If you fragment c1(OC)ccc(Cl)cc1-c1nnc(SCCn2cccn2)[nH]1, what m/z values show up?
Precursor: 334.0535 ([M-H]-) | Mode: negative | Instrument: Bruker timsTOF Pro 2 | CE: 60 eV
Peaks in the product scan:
|| mass/charge || Relative ||
|| 67.0310 || 63 ||
|| 151.9908 || 100 ||
|| 160.9906 || 3 ||
|| 160.9943 || 3 ||
|| 163.9908 || 4 ||
|| 169.9609 || 39 ||
|| 196.9701 || 12 ||
|| 208.0267 || 3 ||
|| 208.0304 || 3 ||
|| 224.9771 || 18 ||
|| 240.0009 || 3 ||
